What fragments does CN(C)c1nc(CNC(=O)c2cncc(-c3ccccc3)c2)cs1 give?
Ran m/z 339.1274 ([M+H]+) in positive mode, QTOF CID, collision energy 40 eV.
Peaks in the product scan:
(97.0770 16)
(114.0380 4)
(127.0555 2)
(141.0489 100) (C6H9N2S+)
(154.0661 15) (C11H8N+)
(182.0612 5) (C12H8NO+)
CCS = 187.9
